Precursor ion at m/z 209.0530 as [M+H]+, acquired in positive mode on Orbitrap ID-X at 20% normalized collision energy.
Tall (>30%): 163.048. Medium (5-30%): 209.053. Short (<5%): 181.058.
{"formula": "C7H7F3N2O2", "fragments": "163.048 C6H6F3N2+", "smiles": "Cc1cc(C(F)(F)F)nn1CC(=O)O"}
